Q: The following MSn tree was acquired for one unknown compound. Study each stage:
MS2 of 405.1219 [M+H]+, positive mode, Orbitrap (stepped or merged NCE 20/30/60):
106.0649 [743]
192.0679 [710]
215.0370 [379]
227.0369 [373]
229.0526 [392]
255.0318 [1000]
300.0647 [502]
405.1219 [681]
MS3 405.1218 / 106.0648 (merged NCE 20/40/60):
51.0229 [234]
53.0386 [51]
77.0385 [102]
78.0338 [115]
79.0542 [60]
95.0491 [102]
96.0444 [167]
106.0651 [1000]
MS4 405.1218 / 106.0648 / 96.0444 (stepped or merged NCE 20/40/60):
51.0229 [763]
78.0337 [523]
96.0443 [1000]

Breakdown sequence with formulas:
C21H18ClN6O+, minus C14H10ClN5O gives C7H8N+
FORMULA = C21H17ClN6O
SMILES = c1cccnc1-c1c(C(=O)NC(C)c2cccnc2)nnn1-c1ccccc1Cl
